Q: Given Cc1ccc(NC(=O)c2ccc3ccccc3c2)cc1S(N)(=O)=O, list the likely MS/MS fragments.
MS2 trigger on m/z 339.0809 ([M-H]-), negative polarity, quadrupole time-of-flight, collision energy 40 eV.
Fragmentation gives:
Product m/z;INTENSITY;annotation
79.981;17;H2NO2S-
127.056;7;C10H7-
147.057;37;
168.013;22;C7H6NO2S-
211.018;100;C8H7N2O3S-
259.101;46;C18H13NO-
275.118;9;
339.081;37;C18H15N2O3S-
Ion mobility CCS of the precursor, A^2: 184.5
